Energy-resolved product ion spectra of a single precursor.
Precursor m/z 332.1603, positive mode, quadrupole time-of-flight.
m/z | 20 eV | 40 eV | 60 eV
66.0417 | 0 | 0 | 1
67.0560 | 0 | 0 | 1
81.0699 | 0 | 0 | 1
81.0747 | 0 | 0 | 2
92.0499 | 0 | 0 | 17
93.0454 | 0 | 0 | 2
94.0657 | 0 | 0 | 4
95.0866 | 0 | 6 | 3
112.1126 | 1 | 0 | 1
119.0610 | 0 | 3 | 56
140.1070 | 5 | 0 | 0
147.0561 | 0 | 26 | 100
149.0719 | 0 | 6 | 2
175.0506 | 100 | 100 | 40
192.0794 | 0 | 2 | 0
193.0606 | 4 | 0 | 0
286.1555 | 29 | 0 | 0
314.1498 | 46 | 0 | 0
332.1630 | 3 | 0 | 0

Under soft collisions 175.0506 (C9H7N2O2+) leads; under hard collisions 147.0561 (C8H7N2O+) leads.
1. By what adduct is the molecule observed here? [M+H]+
2. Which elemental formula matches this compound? C17H21N3O4
3. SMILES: Cn1c(=O)[nH]c2ccc(C(=O)NCC3(C(=O)O)CCCCC3)cc21
